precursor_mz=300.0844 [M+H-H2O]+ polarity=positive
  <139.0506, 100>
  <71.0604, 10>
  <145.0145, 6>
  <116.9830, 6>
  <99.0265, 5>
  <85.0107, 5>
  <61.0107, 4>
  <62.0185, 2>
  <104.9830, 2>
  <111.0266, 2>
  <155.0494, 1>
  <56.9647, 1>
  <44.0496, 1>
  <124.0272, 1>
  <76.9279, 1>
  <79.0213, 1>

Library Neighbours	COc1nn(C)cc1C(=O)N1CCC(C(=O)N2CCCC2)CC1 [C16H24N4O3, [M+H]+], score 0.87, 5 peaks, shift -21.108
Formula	C12H19N3O3S2
Precursor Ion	C12H18N3O2S2+
Rdbe	5
Smiles	COc1nn(C)cc1C(=O)NCC1(O)CSCCSC1
Instrument	Orbitrap ID-X
Collision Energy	NCE 60
